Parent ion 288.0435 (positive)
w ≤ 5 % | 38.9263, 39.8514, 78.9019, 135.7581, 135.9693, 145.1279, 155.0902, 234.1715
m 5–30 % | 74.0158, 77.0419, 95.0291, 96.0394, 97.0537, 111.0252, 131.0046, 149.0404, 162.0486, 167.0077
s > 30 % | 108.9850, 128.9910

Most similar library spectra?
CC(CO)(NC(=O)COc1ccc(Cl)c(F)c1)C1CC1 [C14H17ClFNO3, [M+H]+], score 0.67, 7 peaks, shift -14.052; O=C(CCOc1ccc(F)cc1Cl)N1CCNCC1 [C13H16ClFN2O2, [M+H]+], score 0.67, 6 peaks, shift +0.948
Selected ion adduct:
[M+H]+
Neutral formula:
C12H11ClFNO4
What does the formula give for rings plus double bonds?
7
Propose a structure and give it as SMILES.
O(CC(=O)NC1(C(=O)O)CC1)c1ccc(F)cc1Cl
Name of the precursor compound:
1-[2-(2-chloro-4-fluorophenoxy)acetamido]cyclopropane-1-carboxylic acid
MS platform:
Bruker timsTOF Pro 2
Energy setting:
60 eV
CCS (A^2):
159.5
